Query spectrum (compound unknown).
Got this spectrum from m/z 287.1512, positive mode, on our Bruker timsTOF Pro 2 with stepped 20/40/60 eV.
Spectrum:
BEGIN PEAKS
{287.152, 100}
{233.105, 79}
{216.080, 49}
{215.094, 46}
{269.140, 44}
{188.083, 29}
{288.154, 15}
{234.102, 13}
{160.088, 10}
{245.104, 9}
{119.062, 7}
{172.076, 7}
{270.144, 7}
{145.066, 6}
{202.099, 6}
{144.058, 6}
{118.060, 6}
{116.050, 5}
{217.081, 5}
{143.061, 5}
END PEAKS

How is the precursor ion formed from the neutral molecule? [M+H]+
Anyone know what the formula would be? C15H18N4O2
What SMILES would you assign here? Cn1[nH]c(=O)c2c(C(=O)NCC3CC3)cc(C3CC3)nc21
